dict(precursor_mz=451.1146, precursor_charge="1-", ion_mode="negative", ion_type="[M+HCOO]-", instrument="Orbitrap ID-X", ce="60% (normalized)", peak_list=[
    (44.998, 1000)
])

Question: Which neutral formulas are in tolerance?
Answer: C20H20F2N2O3S (+0.3 ppm), C15H28Cl2O8 (+0.7 ppm), C15H32ClO4PS2 (-1.0 ppm), C23H14N6O2 (-3.5 ppm), C16H29Cl2FO4S (+4.0 ppm); 98 CHNOPSFCl formulas within 5 ppm
Question: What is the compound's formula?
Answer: C20H20F2N2O3S
Question: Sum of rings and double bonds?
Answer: 11
Question: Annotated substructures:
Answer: sulfone, secondary amine, benzene ring, aryl fluoride
Question: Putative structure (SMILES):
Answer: Cc1noc(C)c1CNC(c1cccc(S(C)(=O)=O)c1)c1cc(F)ccc1F
Question: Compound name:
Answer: [(2,5-difluorophenyl)(3-methanesulfonylphenyl)methyl][(3,5-dimethyl-1,2-oxazol-4-yl)methyl]amine
